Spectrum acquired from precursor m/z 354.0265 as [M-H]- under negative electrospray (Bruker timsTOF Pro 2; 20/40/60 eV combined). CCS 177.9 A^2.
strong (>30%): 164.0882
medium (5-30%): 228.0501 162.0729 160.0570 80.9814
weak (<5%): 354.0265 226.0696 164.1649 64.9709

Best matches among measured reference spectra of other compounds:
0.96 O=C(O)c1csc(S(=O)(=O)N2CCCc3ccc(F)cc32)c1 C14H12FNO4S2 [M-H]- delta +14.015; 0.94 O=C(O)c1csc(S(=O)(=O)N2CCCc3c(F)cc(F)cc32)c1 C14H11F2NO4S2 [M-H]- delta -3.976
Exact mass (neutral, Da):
355.0348
Formulas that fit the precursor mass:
C15H14FNO4S2 (-3.0 ppm), C12H7F2N5O6 (-7.5 ppm), C10H14FN3O6S2 (+8.4 ppm); 130 CHNOPSFCl formulas within 10 ppm
Neutral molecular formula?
C15H14FNO4S2
Structure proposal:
Cc1cc(F)c2c(c1)CCCN2S(=O)(=O)c1cc(C(=O)O)cs1
Identify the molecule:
5-[(8-fluoro-6-methyl-1,2,3,4-tetrahydroquinolin-1-yl)sulfonyl]thiophene-3-carboxylic acid
